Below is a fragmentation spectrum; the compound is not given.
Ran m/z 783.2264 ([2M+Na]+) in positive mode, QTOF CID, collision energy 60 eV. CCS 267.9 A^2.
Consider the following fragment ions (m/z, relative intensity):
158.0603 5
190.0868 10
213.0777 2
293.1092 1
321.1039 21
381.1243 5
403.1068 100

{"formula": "C21H17FN2O4", "smiles": "COC(=O)C1CCN(C(=O)c2cc(-c3ccc(F)cc3)on2)c2ccccc21"}
